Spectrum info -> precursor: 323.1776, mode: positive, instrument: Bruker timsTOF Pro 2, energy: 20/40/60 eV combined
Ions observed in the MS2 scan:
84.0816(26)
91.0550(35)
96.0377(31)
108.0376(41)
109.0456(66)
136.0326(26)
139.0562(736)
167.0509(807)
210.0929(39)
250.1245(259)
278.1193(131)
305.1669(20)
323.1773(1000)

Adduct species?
[M+H]+
Monoisotopic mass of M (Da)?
322.1693
Identify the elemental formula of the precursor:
C17H24FN2O3+
What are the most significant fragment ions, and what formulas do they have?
250.1245 C14H17FNO2+; 167.0509 C9H8FO2+; 139.0562 C8H8FO+
Identify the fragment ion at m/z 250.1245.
C14H17FNO2+
What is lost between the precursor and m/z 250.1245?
C3H7NO
List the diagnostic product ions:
109.0456 = fluorobenzyl; 84.0816 = tetrahydropyridinium (piperidine type)
Candidate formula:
C17H23FN2O3
Ring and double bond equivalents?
7
Present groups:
ester, amide, methoxy, tertiary amine, benzene ring, piperidine, aryl fluoride
Structure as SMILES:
CCNC(=O)C1CCCN(Cc2ccc(C(=O)OC)cc2F)C1
